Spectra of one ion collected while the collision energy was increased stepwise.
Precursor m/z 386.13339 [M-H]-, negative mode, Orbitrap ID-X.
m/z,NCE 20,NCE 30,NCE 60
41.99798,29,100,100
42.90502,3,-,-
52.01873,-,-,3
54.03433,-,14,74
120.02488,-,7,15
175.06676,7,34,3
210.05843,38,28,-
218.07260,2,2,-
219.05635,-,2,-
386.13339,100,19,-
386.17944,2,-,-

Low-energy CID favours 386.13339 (C20H21FN3O2S-), whereas high-energy CID favours 41.99798 (CNO-).
Formula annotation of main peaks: 210.05843 C10H12NO2S-, 54.03433 C3H4N-, 41.99798 CNO-. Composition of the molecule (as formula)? C20H22FN3O2S. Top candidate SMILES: Cn1nc(-c2ccc(F)cc2)cc1C(=O)NCCC(CCO)c1cccs1.
